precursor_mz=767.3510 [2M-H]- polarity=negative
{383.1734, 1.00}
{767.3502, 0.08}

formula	C20H24N4O4
precursor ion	C40H47N8O8-
instrument	Bruker timsTOF Pro 2
collision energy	20 eV
ccs	225.2
